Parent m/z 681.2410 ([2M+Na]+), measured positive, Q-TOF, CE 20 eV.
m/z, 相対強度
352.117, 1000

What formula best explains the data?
C18H19NO5
